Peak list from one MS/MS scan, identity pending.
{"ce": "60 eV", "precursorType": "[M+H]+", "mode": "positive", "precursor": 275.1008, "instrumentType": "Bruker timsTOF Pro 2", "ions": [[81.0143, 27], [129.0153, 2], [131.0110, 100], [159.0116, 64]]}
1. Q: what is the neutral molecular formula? C12H13F3N2O2
2. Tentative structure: NCC1CN(C(=O)c2cc(F)c(F)c(F)c2)CCO1
